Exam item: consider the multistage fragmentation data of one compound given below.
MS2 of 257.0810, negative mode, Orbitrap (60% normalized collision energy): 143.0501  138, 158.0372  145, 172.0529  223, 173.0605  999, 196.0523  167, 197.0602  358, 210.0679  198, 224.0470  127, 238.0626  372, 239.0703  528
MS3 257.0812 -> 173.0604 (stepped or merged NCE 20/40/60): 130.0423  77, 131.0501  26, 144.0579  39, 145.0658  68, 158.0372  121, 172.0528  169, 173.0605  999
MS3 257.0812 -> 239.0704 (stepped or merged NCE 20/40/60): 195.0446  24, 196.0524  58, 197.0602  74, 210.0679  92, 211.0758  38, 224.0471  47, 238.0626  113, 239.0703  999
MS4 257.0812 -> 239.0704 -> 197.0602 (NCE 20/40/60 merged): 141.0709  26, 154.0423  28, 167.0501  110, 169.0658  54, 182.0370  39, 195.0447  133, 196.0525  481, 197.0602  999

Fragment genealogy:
C15H13O4- -(C4H4O2)-> C11H9O2-
C15H13O4- -(H2O)-> C15H11O3- -(C2H2O)-> C13H9O2-
1. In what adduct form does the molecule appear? [M-H]-
2. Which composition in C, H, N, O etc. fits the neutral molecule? C15H14O4
3. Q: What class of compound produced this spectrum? Benzenoids > Naphthalenes > Naphthols and derivatives
4. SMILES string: CC(=O)c1c(O)cc2cccc3c2c1CC(C)(O)O3
5. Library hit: Beijinchrome D
6. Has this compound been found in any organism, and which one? Nocardia beijingensis
